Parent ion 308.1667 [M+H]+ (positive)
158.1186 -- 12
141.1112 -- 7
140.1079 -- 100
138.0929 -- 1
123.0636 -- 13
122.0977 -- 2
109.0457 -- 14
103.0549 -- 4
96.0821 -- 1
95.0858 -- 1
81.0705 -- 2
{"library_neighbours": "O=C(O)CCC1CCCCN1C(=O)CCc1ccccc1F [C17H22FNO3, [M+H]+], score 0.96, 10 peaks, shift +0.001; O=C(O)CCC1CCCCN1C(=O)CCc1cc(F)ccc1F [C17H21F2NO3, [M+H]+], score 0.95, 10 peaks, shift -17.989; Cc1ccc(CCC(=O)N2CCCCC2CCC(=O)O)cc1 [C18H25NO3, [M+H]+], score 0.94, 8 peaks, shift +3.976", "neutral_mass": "307.1584", "candidate_formulas": "C9H21N7O5 (-3.2 ppm), C17H22FNO3 (+3.4 ppm), C10H25N7S2 (-6.1 ppm); 21 CHNOPSFCl formulas within 10 ppm", "formula": "C17H22FNO3", "precursor_ion": "C17H23FNO3+", "smiles": "O=C(O)CCC1CCCCN1C(=O)CCc1ccc(F)cc1", "instrument": "Bruker timsTOF Pro 2", "collision_energy": "40 eV"}
